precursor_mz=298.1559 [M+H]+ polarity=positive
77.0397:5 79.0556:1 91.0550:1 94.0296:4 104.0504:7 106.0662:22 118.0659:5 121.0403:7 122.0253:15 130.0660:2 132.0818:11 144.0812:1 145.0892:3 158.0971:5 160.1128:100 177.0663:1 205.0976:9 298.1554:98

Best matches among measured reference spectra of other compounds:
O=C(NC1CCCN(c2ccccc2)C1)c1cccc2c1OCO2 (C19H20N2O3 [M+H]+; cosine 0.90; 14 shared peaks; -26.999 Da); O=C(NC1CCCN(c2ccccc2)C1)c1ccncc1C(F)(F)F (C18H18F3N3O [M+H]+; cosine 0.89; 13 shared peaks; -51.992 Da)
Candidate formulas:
C10H19N9S (+0.7 ppm), C9H21ClFN7O (+2.1 ppm), C17H19N3O2 (+3.0 ppm), C9H24ClN7S (-5.4 ppm), C13H25ClFNO3 (-7.0 ppm); 22 CHNOPSFCl formulas within 10 ppm
Which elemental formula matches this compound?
C17H19N3O2
The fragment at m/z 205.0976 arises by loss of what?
C6H7N
Which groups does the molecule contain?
amide; aniline nitrogen; benzene ring; pyridine; piperidine
Which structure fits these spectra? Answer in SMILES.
c1ccccc1N1CCC(NC(=O)c2cccnc2O)CC1
Instrument:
Bruker timsTOF Pro 2
Which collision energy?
20/40/60 eV combined
